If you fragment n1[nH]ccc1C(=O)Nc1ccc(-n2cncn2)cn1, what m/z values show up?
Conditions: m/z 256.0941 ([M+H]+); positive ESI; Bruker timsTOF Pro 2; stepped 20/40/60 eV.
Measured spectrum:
76.0193 26
91.0302 141
95.0250 999
118.0410 24
135.0670 21
145.0518 167
162.0781 629
163.0766 62
238.0846 405
256.0950 400
Ion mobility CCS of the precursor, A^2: 155.8
